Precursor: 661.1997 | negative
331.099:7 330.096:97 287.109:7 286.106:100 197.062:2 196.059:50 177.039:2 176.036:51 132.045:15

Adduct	[2M-H]-
Formula	C15H16F3NO4
Fragments	330.096 C15H15F3NO4-, 286.106 C14H15F3NO2-, 196.059 C7H9F3NO2-, 176.036 C9H6NO3-, 132.045 C8H6NO-
Smiles	O1CCC(C(=O)NCc2cccc(C(=O)O)c2)(C(F)(F)F)CC1
Name	3-({[4-(trifluoromethyl)oxan-4-yl]formamido}methyl)benzoic acid
Instrument	Bruker timsTOF Pro 2
Collision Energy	60 eV
Ccs	237.2
